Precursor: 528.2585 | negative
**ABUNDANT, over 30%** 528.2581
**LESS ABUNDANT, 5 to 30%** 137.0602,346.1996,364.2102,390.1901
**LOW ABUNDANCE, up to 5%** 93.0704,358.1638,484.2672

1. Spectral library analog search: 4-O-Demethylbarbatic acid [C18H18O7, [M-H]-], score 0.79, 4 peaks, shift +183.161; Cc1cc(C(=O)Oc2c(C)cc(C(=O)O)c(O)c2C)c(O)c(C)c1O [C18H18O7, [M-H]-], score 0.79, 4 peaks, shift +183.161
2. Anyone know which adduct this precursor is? [M-H]-
3. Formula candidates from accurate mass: C18H40F4N5O6P (+1.0 ppm), C29H39NO8 (-3.4 ppm), C25H36ClN9O2 (-4.3 ppm); 105 CHNOPSFCl formulas within 5 ppm
4. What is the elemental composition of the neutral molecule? C29H39NO8
5. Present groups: carboxylic acid, ester, lactam, methoxy
6. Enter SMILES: O=C(O)CCC(C(=O)O)N1CC2=C(C1=O)C1(C)CCCC(C)(C)C1C(OC(=O)C=CC=CC=CC)C2OC
7. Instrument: Orbitrap ID-X
8. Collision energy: 20% (normalized)
